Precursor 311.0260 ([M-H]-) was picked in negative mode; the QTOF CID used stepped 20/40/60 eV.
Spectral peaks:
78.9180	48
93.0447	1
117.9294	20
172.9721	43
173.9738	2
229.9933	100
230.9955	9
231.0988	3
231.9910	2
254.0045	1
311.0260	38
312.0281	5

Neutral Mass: 312.0334
Formula: C10H13BrN6O
Precursor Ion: C10H12BrN6O-
Rdbe: 7
Smiles: CCc1n[nH]c(C(=O)N(C)Cc2nnc[nH]2)c1Br
